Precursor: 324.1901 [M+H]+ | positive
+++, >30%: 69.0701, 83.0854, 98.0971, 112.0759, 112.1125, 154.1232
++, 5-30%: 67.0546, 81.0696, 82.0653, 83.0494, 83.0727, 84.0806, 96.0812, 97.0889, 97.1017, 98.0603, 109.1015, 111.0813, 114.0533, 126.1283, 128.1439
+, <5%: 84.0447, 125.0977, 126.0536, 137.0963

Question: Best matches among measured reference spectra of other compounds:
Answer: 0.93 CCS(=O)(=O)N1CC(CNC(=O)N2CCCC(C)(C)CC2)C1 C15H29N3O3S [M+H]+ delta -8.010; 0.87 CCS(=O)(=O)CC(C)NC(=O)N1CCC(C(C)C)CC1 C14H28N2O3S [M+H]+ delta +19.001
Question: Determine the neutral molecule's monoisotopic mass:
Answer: 323.1821
Question: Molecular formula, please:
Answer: C14H24F3N3O2
Question: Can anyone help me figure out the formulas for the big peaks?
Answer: 154.1232 C9H16NO+, 112.1125 C7H14N+, 112.0759 C6H10NO+, 98.0971 C6H12N+, 69.0701 C5H9+
Question: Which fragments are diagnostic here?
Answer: 84.0806 = tetrahydropyridinium (piperidine type)
Question: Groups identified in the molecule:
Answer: amide, urea, piperidine, trifluoromethyl
Question: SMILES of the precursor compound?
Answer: CC(C)C1CCN(C(=O)NCC(=O)N(C)CC(F)(F)F)CC1
Question: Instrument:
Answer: Bruker timsTOF Pro 2
Question: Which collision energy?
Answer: 60 eV
Question: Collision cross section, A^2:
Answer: 176.3
